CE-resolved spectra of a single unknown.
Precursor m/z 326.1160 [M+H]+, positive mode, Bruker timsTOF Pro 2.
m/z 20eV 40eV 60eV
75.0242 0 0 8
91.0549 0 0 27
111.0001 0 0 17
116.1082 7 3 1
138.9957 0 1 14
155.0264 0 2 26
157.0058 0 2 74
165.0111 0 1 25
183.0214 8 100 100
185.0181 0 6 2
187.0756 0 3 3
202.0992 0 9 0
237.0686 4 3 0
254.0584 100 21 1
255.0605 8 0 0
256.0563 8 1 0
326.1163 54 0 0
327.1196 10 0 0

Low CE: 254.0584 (C12H13ClNO3+) most intense. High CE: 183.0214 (C9H8ClO2+) most intense.
1. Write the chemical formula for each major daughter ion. 254.0584 C12H13ClNO3+, 183.0214 C9H8ClO2+, 165.0111 C9H6ClO+, 157.0058 C7H6ClO2+, 155.0264 C8H8ClO+, 138.9957 C7H4ClO+, 111.0001 C6H4Cl+, 91.0549 C7H7+
2. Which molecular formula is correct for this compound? C16H20ClNO4
3. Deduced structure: CC1(C)COCCN1C(=O)Cc1cc(Cl)c2c(c1)OCCO2
4. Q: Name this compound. 2-(8-chloro-2,3-dihydro-1,4-benzodioxin-6-yl)-1-(3,3-dimethylmorpholin-4-yl)ethan-1-one
